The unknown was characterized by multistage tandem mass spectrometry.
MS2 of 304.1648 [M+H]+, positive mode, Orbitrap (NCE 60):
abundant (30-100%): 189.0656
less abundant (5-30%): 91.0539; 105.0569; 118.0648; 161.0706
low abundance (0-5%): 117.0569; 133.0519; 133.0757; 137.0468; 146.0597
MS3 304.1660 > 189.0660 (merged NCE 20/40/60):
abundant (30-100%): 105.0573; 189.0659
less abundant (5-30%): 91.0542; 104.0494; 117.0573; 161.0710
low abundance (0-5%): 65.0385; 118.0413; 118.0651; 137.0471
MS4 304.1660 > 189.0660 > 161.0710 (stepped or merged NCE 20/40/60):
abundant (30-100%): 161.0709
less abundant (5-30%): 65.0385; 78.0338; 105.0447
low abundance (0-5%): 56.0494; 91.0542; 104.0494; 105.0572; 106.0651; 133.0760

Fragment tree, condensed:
C16H22N3O3+ -(C6H13NO)-> C10H9N2O2+ -(CO)-> C9H9N2O+
formula	C16H21N3O3
smiles	CC1CCOCCN1C(=O)c1ccc(N2CCNC2=O)cc1
